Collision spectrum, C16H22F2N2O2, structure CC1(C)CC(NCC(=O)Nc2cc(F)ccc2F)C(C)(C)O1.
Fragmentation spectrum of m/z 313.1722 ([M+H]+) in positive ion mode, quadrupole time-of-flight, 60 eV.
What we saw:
> 30 %: 95.0292 142.0468 | 5–30 %: 70.0652 72.0810 82.0653 84.0807 100.0760 101.0194 102.0335 114.0281 115.0357 122.0403 127.0364 128.0310 140.0306 152.0502
